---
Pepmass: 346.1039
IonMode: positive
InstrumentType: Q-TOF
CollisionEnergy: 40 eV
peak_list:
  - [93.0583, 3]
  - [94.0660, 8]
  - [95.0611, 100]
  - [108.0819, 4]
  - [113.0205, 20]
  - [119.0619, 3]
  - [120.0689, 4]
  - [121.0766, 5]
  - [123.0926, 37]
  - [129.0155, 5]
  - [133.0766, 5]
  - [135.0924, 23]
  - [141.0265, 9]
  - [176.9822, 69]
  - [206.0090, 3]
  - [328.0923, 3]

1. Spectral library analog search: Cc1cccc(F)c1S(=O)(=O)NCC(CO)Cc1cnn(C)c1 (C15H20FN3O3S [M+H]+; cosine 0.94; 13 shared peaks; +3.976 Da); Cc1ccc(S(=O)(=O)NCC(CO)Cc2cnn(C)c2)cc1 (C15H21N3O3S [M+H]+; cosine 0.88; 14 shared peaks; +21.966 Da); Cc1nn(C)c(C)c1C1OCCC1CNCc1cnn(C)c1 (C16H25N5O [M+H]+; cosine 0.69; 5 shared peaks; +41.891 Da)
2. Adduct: [M+H]+
3. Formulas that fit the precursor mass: C14H17F2N3O3S (+2.2 ppm), C22H16FNS (-6.2 ppm), C11H13F2N7O4 (-8.9 ppm); 82 CHNOPSFCl formulas within 10 ppm
4. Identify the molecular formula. C14H17F2N3O3S
5. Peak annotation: 328.0923 C14H16F2N3O2S+, 206.0090 C7H6F2NO2S+, 176.9822 C6H3F2O2S+, 121.0766 C7H9N2+, 113.0205 C6H3F2+
6. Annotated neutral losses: H2O (water) to 328.0923
7. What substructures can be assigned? alcohol; sulfonamide; benzene ring; pyrazole; aryl fluoride
8. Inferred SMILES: S(=O)(=O)(NCC(CO)Cc1cnn(C)c1)c1cc(F)ccc1F
